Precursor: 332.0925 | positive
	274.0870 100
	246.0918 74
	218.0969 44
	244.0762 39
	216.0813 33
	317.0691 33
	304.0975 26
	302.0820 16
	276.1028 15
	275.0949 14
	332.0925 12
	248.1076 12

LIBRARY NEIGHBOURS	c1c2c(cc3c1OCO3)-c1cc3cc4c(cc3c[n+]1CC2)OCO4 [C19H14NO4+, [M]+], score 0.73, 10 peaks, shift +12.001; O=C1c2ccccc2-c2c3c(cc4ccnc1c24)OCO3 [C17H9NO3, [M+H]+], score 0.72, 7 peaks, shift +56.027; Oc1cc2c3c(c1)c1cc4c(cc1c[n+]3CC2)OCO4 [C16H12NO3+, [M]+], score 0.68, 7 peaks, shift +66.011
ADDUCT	[M]+
FORMULA	C20H14NO4+
CLASS	Quaternary benzophenanthridine alkaloids
NP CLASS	Alkaloids / Tyrosine alkaloids / Isoquinoline alkaloids
NAME	Sanguinarine
SMILES	C[n+]1cc2c3c(ccc2c2ccc4cc5c(cc4c21)OCO5)OCO3
INSTRUMENT	Orbitrap ID-X
COLLISION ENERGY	60% (normalized)
